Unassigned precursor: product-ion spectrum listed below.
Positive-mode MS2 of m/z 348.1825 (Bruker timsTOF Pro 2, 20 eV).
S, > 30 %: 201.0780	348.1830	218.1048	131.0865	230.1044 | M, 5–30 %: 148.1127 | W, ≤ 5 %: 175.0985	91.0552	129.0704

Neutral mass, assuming [M+H]+: 348.1825 - 1.0073 = 347.1752 Da.
Within 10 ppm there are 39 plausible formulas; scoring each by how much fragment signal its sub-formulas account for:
C17H22FN5O2 -1.5 ppm, 99%
C20H21N5O +1.8 ppm, 99%
C17H25N5OS -7.9 ppm, 99%
Fragment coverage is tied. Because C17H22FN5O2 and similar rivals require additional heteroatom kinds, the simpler C20H21N5O is chosen (+1.8 ppm; RDBE 13).
Main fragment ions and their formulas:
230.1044 C11H12N5O+, loss of C9H10
218.1048 C10H12N5O+, loss of C10H10
201.0780 C10H9N4O+, loss of C10H13N
175.0985 C9H11N4+, loss of C11H11NO
148.1127 C10H14N+, loss of C10H8N4O
131.0865 C10H11+, loss of C10H11N5O
91.0552 C7H7+, loss of C13H15N5O; benzyl/tropylium
Give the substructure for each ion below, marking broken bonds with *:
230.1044 *CNC(=O)Nc1ccn(Cc2ccncc2)n1
218.1048 *NC(=O)Nc1ccn(Cc2ccncc2)n1
201.0780 *C(=O)Nc1ccn(Cc2ccncc2)n1
175.0985 *Nc1ccn(Cc2ccncc2)n1
Answer: C20H21N5O, O=C(NCC1CC1c1ccccc1)Nc1ccn(Cc2ccncc2)n1
No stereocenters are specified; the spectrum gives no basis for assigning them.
